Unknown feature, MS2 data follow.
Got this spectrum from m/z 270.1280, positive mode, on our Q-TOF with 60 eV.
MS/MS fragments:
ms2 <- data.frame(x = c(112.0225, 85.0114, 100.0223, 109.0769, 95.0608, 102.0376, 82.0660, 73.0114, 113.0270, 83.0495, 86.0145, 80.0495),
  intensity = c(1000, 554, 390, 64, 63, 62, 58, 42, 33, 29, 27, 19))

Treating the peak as [M+H]+ leaves a neutral of 270.1280 - 1.0073 = 269.1207 Da.
We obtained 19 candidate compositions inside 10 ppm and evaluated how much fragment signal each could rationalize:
C12H19N3O2S +3.4 ppm, 99%
C9H17F2N3O4 +7.5 ppm, 89%
C14H17F2NO2 -7.5 ppm, 91%
Evidence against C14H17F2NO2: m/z 109.0769 is matched only by C6H9N2+ from C12H19N3O2S.
Best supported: C12H19N3O2S, mass error +3.4 ppm, RDBE 5.
Assigned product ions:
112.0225 C5H6NS+, loss of C7H14N2O2
109.0769 C6H9N2+, loss of C6H11NO2S
100.0223 C4H6NS+, loss of C8H14N2O2
95.0608 C5H7N2+, loss of C7H13NO2S
82.0660 C5H8N+, loss of C7H12N2O2S
The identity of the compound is Cc1ncsc1CN(C)C(=O)NCC1CCCO1, formula C12H19N3O2S.
